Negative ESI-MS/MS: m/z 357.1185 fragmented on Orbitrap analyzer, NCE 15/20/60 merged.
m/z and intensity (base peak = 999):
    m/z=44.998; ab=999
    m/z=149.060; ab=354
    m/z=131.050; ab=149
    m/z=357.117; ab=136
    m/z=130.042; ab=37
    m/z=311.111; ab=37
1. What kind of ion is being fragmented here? [M+HCOO]-
2. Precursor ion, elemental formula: C16H21O9-
3. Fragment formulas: 149.060 C9H9O2-, 131.050 C9H7O-, 44.998 CHO2-
4. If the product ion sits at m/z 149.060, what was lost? C7H12O7
5. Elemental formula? C15H20O7
6. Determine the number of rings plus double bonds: 6
7. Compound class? Carbohydrates and carbohydrate conjugates
8. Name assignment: p-Coumaryl alcohol 4-O-glucoside
9. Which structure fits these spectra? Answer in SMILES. OCC=Cc1ccc(OC2OC(CO)C(O)C(O)C2O)cc1
